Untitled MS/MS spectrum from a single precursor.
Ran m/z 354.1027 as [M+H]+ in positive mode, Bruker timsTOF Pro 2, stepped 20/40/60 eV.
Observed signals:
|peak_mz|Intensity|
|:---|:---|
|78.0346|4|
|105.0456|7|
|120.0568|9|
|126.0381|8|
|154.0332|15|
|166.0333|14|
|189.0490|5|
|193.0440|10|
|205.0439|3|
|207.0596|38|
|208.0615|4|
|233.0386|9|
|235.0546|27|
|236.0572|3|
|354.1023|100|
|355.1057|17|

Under [M+H]+, neutral M equals 354.1027 - 1.0073 = 353.0954 Da.
Taking C17H15N5O2S from the 101 candidates at 10 ppm (+2.2 ppm error, RDBE 13).
Here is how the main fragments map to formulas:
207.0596 C10H11N2OS+, loss of C7H5N3O
205.0439 C10H9N2OS+, loss of C7H7N3O
193.0440 C9H9N2OS+, loss of C8H7N3O
189.0490 C10H9N2S+, loss of C7H7N3O2
120.0568 C6H6N3+, loss of C11H10N2O2S
78.0346 C5H4N+, loss of C12H12N4O2S
Likely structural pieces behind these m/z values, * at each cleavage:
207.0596 *CCc1nc(=O)c2c(C)c(C)sc2[nH]1
205.0439 *CCc1nc(=O)c2c(C)c(C)sc2[nH]1
193.0440 *Cc1nc(=O)c2c(C)c(C)sc2[nH]1
78.0346 *c1ccccn1
The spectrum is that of 5,6-dimethyl-2-{2-[3-(pyridin-2-yl)-1,2,4-oxadiazol-5-yl]ethyl}-1H,4H-thieno[2,3-d]pyrimidin-4-one, C17H15N5O2S, SMILES Cc1sc2[nH]c(CCc3nc(-c4ccccn4)no3)nc(=O)c2c1C.
